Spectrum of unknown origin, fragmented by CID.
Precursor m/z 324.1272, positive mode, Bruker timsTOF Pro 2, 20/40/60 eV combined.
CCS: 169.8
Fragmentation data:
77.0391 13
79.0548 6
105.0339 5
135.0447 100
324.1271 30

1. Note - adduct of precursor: [M+H]+
2. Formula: C16H21NO4S
3. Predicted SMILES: O=S1(=O)CCC2(CCCN(Cc3cccc4c3OCO4)C2)C1
4. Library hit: 7-[(1,3-dioxaindan-4-yl)methyl]-2lambda6-thia-7-azaspiro[4.5]decane-2,2-dione
